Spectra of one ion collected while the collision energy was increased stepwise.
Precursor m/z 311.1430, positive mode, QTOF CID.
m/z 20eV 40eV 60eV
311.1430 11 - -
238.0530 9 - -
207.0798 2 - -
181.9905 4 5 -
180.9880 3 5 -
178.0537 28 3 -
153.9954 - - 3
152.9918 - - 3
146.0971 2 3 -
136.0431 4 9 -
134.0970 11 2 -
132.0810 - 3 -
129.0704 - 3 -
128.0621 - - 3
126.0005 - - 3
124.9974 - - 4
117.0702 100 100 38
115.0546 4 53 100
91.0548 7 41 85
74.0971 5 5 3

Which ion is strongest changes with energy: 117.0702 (C9H9+) at the low end, 115.0546 (C9H7+) at the high end.
Q: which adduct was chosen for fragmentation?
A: [M+H]+
Q: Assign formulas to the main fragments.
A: 178.0537 C6H12NO3S+, 134.0970 C9H12N+, 117.0702 C9H9+, 115.0546 C9H7+, 91.0548 C7H7+
Q: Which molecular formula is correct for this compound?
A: C15H22N2O3S
Q: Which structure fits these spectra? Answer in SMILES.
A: CCN(CC)S(=O)(=O)CC(=O)NCC1Cc2ccccc21
